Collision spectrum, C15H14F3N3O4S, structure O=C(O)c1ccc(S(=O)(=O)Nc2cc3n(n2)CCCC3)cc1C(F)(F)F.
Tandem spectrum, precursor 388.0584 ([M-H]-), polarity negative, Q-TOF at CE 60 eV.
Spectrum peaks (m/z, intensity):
ProductMz	height [%]
136.087	10
144.019	100
145.026	73
161.021	4
207.982	5
208.988	5
